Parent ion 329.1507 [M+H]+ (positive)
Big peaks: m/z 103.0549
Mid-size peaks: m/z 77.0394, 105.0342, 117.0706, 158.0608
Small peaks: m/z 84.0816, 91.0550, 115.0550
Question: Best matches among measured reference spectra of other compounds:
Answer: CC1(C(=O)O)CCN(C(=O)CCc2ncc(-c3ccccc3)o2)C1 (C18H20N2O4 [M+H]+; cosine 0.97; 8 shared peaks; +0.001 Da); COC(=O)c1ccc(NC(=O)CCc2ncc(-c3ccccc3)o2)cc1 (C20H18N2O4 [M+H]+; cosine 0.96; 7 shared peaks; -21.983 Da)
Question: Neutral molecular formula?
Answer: C18H20N2O4
Question: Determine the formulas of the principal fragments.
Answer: 158.0608 C10H8NO+, 105.0342 C7H5O+, 77.0394 C6H5+
Question: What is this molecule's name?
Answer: 1-[3-(5-phenyl-1,3-oxazol-2-yl)propanoyl]piperidine-3-carboxylic acid
Question: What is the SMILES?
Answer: O=C(O)C1CCCN(C(=O)CCc2ncc(-c3ccccc3)o2)C1
Question: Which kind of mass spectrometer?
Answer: Bruker timsTOF Pro 2
Question: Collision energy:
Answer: 60 eV
Question: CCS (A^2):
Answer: 178.0
